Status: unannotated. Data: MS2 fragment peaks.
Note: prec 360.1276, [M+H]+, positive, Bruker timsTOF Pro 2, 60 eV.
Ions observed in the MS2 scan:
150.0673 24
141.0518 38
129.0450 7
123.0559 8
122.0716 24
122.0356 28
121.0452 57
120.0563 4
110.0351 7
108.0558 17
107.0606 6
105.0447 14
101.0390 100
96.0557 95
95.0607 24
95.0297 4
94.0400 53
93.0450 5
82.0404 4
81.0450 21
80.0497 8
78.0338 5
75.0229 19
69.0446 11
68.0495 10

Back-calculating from [M+H]+, 360.1276 - 1.0073 yields a neutral mass of 359.1203 Da.
formula_candidates=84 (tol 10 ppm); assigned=C17H15F2N5O2; error=+2.6 ppm; rdbe=12
The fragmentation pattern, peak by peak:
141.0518 C8H7F2+, loss of C9H9N5O2
122.0716 C6H8N3+, loss of C11H8F2N2O2
121.0452 C8H6F+, loss of C9H10FN5O2
101.0390 C8H5+, loss of C9H11F2N5O2
96.0557 C4H6N3+, loss of C13H10F2N2O2
95.0607 C5H7N2+, loss of C12H9F2N3O2
94.0400 C4H4N3+, loss of C13H12F2N2O2
81.0450 C4H5N2+, loss of C13H11F2N3O2
75.0229 C6H3+, loss of C11H13F2N5O2
Annotated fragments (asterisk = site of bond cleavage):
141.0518 *C(C)c1c(F)cccc1F
96.0557 *CN(*)c1cn[nH]c1
94.0400 *CN(*)c1cn[nH]c1
The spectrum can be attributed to 4-{3-[1-(2,6-difluorophenyl)ethyl]-1,2,4-oxadiazol-5-yl}-1-(1H-pyrazol-4-yl)pyrrolidin-2-one, C17H15F2N5O2, o1nc(C(C)c2c(F)cccc2F)nc1C1CC(=O)N(c2cn[nH]c2)C1.
